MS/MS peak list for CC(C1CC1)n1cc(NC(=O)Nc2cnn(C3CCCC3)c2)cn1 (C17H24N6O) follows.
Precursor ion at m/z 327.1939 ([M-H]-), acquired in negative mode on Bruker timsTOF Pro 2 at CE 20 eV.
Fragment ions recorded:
tall: 108.021 [C4H2N3O-] 150.104 [C8H12N3-] 176.083 [C9H10N3O-] 327.195 [C17H23N6O-]
medium: 149.072 [C8H9N2O-]
short: 81.033 107.013 [C4HN3O-]
Collision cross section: 195.8
